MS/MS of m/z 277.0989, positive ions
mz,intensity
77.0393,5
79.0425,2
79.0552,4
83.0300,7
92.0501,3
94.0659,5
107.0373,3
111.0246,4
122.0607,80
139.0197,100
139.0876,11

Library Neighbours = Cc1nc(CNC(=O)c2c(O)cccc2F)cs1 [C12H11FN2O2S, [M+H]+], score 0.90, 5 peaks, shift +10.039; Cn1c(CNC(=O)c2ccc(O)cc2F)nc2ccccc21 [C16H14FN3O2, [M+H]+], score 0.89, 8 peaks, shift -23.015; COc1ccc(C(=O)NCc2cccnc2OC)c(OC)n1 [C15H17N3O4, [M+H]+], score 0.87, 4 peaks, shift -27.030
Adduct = [M+H]+
Candidate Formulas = C14H13FN2O3 (+2.2 ppm), C10H19ClF2O4 (-8.6 ppm), C9H19F3N2S2 (-9.2 ppm); 37 CHNOPSFCl formulas within 10 ppm
Formula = C14H13FN2O3
Smiles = COc1cccc(CNC(=O)c2c(O)cccc2F)n1
Instrument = Bruker timsTOF Pro 2
Collision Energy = 40 eV
Ccs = 159.0
